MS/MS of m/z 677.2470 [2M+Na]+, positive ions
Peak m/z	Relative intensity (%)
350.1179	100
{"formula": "C16H19F2NO4", "instrument": "Bruker timsTOF Pro 2", "collision_energy": "stepped 20/40/60 eV", "ccs": "262.9"}
